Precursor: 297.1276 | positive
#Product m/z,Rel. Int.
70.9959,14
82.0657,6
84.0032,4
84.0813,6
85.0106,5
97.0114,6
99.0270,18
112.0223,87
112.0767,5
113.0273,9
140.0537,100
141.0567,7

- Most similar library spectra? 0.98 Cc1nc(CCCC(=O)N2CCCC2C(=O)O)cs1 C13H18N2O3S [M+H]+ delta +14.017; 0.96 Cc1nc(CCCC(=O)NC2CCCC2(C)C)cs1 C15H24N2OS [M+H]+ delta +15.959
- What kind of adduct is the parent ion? [M+H]+
- Possible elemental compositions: C14H20N2O3S (+2.9 ppm), C13H25ClO3S (-3.3 ppm), C6H16F4N6O3 (-5.7 ppm); 32 CHNOPSFCl formulas within 10 ppm
- Elemental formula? C14H20N2O3S
- Write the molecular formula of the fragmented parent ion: C14H21N2O3S+
- Fragment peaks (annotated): 140.0537 C7H10NS+; 112.0223 C5H6NS+; 97.0114 C5H5S+; 84.0813 C5H10N+; 82.0657 C5H8N+
- What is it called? 1-[4-(2-methyl-1,3-thiazol-4-yl)butanoyl]piperidine-4-carboxylic acid
- Any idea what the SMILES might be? Cc1nc(CCCC(=O)N2CCC(C(=O)O)CC2)cs1
- MS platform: Bruker timsTOF Pro 2
- Energy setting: 60 eV
- Collision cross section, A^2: 169.7
